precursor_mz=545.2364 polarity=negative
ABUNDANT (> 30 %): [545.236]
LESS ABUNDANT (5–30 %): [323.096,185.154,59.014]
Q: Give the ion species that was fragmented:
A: [M+Cl]-
Q: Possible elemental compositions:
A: C28H35F5N2O (+0.1 ppm), C23H42O12 (-1.2 ppm), C25H45ClF2N2S2 (-2.1 ppm), C17H39Cl2F3N10 (-3.6 ppm), C27H41Cl2FN4 (-4.4 ppm); 108 CHNOPSFCl formulas within 5 ppm
Q: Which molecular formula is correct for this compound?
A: C23H42O12
Q: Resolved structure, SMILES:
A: CC(C)CCCCCCCC(=O)OCC1OC(OC2OC(CO)C(O)C(O)C2O)C(O)C(O)C1O
Q: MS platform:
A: Orbitrap ID-X
Q: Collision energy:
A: NCE 20/30/60 merged
